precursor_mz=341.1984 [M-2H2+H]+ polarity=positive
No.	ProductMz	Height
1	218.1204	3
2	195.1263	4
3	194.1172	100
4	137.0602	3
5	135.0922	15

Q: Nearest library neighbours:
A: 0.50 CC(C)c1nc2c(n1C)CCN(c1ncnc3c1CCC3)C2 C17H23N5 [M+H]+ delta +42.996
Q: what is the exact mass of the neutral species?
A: 344.2212
Q: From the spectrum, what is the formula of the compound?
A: C19H28N4O2
Q: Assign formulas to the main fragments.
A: 194.1172 C11H16NO2+; 135.0922 C8H11N2+
Q: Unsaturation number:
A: 8
Q: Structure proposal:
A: Cn1nc(C2CC2)cc1CNC(=O)C1CCCCC1N1CCCC1=O
Q: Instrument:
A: Bruker timsTOF Pro 2
Q: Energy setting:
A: 20 eV
